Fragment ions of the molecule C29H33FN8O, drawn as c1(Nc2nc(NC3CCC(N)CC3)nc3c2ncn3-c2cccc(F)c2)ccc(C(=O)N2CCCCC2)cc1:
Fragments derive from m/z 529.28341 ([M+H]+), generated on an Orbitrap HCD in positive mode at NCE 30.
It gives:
S (above 30% of base peak): 98.09605 [C6H12N+], 444.19467 [C24H23FN7O+], 512.25677 [C29H31FN7O+] | M (5-30%): 81.06950 [C6H9+], 96.08038 [C6H10N+], 364.13132, 432.19449 [C23H23FN7O+], 462.20404 [C27H24N7O+], 529.28198 [C29H34FN8O+]
